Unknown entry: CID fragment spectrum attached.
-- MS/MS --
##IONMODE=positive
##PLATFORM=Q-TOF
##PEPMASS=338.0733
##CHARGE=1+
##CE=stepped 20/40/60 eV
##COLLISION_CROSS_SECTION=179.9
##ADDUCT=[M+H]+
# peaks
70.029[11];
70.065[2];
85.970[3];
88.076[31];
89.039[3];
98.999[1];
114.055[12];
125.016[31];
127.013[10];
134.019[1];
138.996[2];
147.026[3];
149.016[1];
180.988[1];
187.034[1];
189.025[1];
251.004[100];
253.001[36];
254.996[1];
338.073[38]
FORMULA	C15H16ClN3O2S
NAME	N-{5-[(2-chlorophenyl)methyl]-1,3-thiazol-2-yl}morpholine-4-carboxamide
SMILES	O=C(Nc1ncc(Cc2ccccc2Cl)s1)N1CCOCC1
